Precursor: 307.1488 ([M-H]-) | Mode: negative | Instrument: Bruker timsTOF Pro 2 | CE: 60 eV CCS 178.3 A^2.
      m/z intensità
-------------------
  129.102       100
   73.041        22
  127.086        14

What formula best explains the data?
C16H24N2O2S
Peak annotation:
129.102 C6H13N2O-; 73.041 C2H5N2O-
Annotation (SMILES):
Cc1cccc(CSCC(=O)NCC(=O)NC(C)(C)C)c1
